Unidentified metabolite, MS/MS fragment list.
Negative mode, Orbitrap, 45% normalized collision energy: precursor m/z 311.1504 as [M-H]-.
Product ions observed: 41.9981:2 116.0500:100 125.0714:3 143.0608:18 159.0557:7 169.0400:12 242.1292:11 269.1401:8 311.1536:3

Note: [M-H]- assumed; M = 311.1504 + 1.0073 = 312.1577 Da.
For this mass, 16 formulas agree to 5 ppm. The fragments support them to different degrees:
C12H21ClN8 -0.3 ppm, 92%
C10H17FN10O +1.9 ppm, 92%
C17H20N4O2 -3.0 ppm, 100%
C15H19F3N4 +4.8 ppm, 73%
Result: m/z 41.9981 explained (CNO-, C17H20N4O2); not explained (C12H21ClN8).
Of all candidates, C17H20N4O2 explains the product ions best (-3.0 ppm, RDBE 10).
So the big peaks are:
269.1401 C15H17N4O-, loss of ketene (C2H2O)
242.1292 C14H16N3O-, loss of C3H3NO
169.0400 C10H5N2O-, loss of C7H14N2O
143.0608 C9H7N2-, loss of C8H12N2O2
125.0714 C6H9N2O-, loss of C11H10N2O
116.0500 C8H6N-, loss of C9H13N3O2
Compound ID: N-(1-acetylpiperidin-4-yl)-2-(1H-pyrazol-4-yl)benzamide; molecular formula C17H20N4O2; SMILES CC(=O)N1CCC(NC(=O)c2ccccc2-c2cn[nH]c2)CC1
